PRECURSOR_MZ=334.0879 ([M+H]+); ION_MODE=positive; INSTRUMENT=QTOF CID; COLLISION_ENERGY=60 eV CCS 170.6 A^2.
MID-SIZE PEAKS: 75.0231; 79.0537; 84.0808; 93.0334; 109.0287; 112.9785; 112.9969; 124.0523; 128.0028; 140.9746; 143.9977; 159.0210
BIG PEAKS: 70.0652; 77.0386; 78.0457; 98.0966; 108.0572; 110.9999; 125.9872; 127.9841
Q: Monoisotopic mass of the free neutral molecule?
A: 333.0802
Q: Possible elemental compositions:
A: C14H20ClNO4S (+1.4 ppm), C10H10F3N7O3 (+2.7 ppm), C9H21Cl2N5O2S (+4.0 ppm), C12H11N7O5 (-4.6 ppm), C11H15F4NO6 (-8.8 ppm); 78 CHNOPSFCl formulas within 10 ppm
Q: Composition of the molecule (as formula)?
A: C14H20ClNO4S
Q: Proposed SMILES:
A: COc1cc(S(=O)(=O)N2CCCCCC2)c(OC)cc1Cl
